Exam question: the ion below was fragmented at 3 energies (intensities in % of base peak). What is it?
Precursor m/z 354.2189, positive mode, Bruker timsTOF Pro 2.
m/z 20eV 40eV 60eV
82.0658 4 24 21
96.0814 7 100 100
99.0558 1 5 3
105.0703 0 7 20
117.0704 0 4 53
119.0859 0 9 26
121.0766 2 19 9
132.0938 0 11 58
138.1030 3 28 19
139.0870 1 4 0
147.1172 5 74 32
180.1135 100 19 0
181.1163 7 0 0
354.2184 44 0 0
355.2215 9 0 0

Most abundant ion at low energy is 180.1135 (C9H14N3O+); at high energy it is 96.0814 (C6H10N+).
1. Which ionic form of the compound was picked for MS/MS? [M+H]+
2. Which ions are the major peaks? 180.1135 C9H14N3O+; 147.1172 C11H15+; 138.1030 C7H12N3+; 132.0938 C10H12+; 121.0766 C7H9N2+; 119.0859 C9H11+; 117.0704 C9H9+; 96.0814 C6H10N+
3. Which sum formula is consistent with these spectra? C21H27N3O2
4. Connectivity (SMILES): Cc1nnc(C23CCC2CCN3C(=O)Cc2ccc(C(C)(C)C)cc2)o1
